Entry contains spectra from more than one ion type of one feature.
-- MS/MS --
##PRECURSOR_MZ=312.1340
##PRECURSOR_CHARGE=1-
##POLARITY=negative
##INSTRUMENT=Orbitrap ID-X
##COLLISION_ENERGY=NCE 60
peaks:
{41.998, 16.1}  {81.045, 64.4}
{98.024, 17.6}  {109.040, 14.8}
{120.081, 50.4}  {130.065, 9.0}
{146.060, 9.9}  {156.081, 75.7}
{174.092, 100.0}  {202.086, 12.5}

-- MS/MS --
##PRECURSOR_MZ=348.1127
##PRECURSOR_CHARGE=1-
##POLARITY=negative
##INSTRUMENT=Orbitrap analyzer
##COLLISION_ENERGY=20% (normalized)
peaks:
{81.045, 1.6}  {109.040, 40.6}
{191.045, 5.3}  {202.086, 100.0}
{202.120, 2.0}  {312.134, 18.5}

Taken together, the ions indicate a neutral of 313.1413 from 312.1340 as [M-H]-; 313.1433 from 348.1127 as [M+Cl]-.
formula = C17H19N3O3
fragments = from the [M+Cl]- precursor, 312.134 C17H18N3O3-
smiles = Cc1ccc(NC(=O)CCC(=O)NN=Cc2ccco2)c(C)c1
